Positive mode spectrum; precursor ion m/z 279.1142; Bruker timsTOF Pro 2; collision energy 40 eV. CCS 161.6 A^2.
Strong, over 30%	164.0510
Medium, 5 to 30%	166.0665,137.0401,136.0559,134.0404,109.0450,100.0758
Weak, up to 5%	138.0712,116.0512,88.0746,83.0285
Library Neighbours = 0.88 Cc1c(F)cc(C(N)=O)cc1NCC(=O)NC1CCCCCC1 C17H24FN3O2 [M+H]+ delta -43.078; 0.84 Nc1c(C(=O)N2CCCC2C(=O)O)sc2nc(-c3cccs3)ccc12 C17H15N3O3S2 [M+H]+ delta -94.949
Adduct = [M+H-CH3OH]+
Neutral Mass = 310.1329
Candidate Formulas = C15H19FN2O4 (+0.8 ppm), C18H18F4 (-4.3 ppm), C13H19ClN6O (+7.3 ppm); 38 CHNOPSFCl formulas within 10 ppm
Formula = C15H19FN2O4
Diagnostic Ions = 109.0450 = fluorobenzyl, 100.0758 = methylene-morpholinium
Rdbe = 7
Groups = ester, amide, methoxy, aniline nitrogen, benzene ring, morpholine, aryl fluoride
Smiles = O(C)C(=O)c1cc(F)c(C)c(NCC(=O)N2CCOCC2)c1
